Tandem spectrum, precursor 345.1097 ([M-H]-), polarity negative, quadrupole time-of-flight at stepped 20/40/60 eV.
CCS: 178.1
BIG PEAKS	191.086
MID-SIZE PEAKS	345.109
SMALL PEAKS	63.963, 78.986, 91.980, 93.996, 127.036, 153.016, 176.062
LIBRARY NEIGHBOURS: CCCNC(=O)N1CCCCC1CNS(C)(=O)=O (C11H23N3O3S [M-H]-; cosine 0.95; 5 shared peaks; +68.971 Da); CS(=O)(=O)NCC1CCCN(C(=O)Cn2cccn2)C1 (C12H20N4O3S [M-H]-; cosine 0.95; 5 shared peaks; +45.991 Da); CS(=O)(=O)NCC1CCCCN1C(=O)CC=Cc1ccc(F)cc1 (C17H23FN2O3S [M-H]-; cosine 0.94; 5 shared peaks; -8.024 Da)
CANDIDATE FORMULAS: C10H15F5N6O2 (-2.0 ppm), C15H20F2N2O3S (+2.0 ppm), C9H21Cl2FN8O (-8.6 ppm), C11H22ClF2N4O2P (+9.5 ppm); 90 CHNOPSFCl formulas within 10 ppm
FORMULA: C15H20F2N2O3S
SMILES: O=S(C)(=O)NCC1CCCN(C(=O)Cc2c(F)cccc2F)C1
